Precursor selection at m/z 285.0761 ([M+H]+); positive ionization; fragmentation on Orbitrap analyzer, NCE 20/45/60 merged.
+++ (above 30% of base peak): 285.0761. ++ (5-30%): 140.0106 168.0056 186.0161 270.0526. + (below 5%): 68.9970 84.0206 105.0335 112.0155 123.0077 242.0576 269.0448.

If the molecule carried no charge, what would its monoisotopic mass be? 284.0685. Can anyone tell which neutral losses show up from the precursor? CH3 (a methyl radical) to 270.0526. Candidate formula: C16H12O5. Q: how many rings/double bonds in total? 11. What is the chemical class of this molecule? O-methylated flavonoids. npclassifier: Shikimates and Phenylpropanoids / Flavonoids. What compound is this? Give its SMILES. COc1cc2oc(-c3ccccc3)cc(=O)c2c(O)c1O. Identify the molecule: Negletein. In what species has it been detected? Desmos cochinchinensis, Desmos dumosus, among others.
